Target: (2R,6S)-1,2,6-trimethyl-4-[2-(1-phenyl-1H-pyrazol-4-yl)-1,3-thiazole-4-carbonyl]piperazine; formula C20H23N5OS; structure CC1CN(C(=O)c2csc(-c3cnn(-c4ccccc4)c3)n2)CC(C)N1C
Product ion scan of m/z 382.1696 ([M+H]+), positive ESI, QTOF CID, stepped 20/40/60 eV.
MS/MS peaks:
moz: [155.062,169.064,182.072,226.045,254.039,272.050,311.097,325.113,351.129,364.161,382.170]
height: [4,21,54,22,87,6,40,93,8,17,100]
assignment: [null,null,null,"C12H8N3S+","C13H8N3OS+",null,"C16H15N4OS+","C17H17N4OS+","C19H19N4OS+","C20H22N5S+","C20H24N5OS+"]
